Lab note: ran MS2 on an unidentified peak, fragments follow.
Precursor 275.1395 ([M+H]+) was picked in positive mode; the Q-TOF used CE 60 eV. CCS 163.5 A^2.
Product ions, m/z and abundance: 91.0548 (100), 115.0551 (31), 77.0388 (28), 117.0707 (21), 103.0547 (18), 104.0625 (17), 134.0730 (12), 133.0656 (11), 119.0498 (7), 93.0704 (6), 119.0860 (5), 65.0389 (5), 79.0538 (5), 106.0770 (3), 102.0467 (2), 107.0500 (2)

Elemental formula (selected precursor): C15H19N2O3+
Composition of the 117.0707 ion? C9H9+
Neutral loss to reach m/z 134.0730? C6H9N2O2
Elemental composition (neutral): C15H18N2O3
Substructures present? amide, methoxy, benzene ring
What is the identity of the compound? N-[2-(2-methoxy-5-methylphenyl)ethyl]-3-methyl-1,2-oxazole-5-carboxamide
Assigned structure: COc1ccc(C)cc1CCNC(=O)c1cc(C)no1
